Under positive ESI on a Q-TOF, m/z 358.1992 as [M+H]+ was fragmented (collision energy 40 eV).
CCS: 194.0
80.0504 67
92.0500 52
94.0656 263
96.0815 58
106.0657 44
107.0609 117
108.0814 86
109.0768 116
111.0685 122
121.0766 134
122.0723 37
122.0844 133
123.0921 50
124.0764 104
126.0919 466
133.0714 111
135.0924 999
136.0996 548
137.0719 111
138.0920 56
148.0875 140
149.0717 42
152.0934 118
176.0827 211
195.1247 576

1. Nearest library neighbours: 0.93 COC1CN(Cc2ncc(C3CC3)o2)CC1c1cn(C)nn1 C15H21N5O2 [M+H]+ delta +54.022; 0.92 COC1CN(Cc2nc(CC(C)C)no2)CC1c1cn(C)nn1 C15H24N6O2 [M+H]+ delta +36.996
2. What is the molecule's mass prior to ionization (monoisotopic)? 357.1913
3. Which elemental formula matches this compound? C17H23N7O2
4. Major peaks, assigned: 195.1247 C9H15N4O+; 176.0827 C9H10N3O+; 136.0996 C8H12N2+; 135.0924 C8H11N2+; 94.0656 C6H8N+
5. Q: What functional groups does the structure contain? methoxy; tertiary amine; pyrrolidine; pyrazole
6. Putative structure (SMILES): COC1CN(Cc2cc(-c3cnn(C)c3C)no2)CC1c1cn(C)nn1
